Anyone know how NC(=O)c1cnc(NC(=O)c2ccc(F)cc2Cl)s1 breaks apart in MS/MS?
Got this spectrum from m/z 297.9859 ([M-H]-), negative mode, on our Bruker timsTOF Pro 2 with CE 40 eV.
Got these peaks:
196.992 → 999, 81.976 → 312 C3NS-, 141.000 → 235, 219.003 → 174 C10H4FN2OS-, 97.994 → 136, 167.987 → 38 C5H2N3O2S-, 227.971 → 26, 124.982 → 24 C4HN2OS-
Ion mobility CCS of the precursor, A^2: 161.1
